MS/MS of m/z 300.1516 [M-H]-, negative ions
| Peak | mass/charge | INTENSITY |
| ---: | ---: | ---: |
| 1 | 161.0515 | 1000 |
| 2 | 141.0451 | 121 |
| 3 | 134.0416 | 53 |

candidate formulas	C17H20FN3O (-0.5 ppm), C9H24FN5O3S (+1.6 ppm), C12H23N5O2S (+5.4 ppm), C7H21F2N9S (-6.6 ppm); 21 CHNOPSFCl formulas within 10 ppm
formula	C17H20FN3O
smiles	CC(=O)N1CCC(CNc2ccnc3c(F)cccc23)CC1
instrument	Bruker timsTOF Pro 2
collision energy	60 eV
ccs	186.7
